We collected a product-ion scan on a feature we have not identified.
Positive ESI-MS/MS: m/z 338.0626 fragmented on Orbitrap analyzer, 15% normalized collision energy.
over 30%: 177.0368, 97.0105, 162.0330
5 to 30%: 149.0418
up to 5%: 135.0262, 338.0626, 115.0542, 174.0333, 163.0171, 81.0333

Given [M+H]+, one obtains M = 338.0626 - 1.0073 = 337.0553 Da.
Formula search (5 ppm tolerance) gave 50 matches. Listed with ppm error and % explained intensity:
C14H15N3O3S2 -0.5 ppm, 100%
C12H9F2N7OS -1.2 ppm, 100%
C11H13F2N3O5S +2.7 ppm, 100%
Equal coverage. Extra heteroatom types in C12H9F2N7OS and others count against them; C14H15N3O3S2 stands (-0.5 ppm, RDBE 9).
Working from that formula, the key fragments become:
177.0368 C10H9OS+, loss of C4H7N3O2S
162.0330 C4H8N3O2S+, loss of C10H8OS
97.0105 C5H5S+, loss of C9H11N3O3S
Annotation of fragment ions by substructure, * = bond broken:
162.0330 *N(*)S(=O)(=O)c1cn(C)cn1
97.0105 *Cc1cccs1
Pretty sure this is c1(CN(Cc2ccoc2)S(=O)(=O)c2cn(C)cn2)cccs1 - formula checks out as C14H15N3O3S2.
